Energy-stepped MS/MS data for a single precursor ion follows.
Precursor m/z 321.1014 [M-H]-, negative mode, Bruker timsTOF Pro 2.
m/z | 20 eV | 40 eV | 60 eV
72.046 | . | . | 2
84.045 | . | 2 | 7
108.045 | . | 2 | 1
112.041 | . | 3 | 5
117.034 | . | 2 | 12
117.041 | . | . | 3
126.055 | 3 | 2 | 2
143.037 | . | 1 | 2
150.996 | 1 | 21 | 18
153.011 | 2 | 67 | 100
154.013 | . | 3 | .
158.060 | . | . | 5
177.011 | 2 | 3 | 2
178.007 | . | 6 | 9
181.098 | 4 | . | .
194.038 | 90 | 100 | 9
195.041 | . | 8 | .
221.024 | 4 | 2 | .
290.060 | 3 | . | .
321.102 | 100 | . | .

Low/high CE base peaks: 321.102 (C16H18ClN2O3-) / 153.011 (C8H6ClO-).
Q: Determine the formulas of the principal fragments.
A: 194.038 C10H9ClNO-, 153.011 C8H6ClO-, 150.996 C8H4ClO-, 117.034 C8H5O-
Q: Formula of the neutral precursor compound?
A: C16H19ClN2O3
Q: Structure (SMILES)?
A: CNC(=O)CCCC(=O)NC(C)c1cc2cc(Cl)ccc2o1
